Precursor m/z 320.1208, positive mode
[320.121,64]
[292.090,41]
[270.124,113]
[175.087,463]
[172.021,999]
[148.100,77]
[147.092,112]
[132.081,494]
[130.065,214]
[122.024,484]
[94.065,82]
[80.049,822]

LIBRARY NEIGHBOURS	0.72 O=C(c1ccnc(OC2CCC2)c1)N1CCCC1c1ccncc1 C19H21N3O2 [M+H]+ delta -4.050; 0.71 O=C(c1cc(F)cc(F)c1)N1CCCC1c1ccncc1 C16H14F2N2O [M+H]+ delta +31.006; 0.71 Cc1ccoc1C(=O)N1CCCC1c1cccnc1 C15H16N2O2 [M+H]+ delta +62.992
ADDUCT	[M+H]+
NEUTRAL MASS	319.1132
CANDIDATE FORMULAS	C16H15F2N3O2 (+0.9 ppm), C18H19ClFNO (-1.2 ppm), C11H16ClF2N7 (+3.6 ppm), C19H14FN3O (+4.5 ppm); 27 CHNOPSFCl formulas within 5 ppm
FORMULA	C16H15F2N3O2
SMILES	O=C(c1ccc(OC(F)F)nc1)N1CCCC1c1ccncc1
INSTRUMENT	Orbitrap ID-X
COLLISION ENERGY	NCE 45%
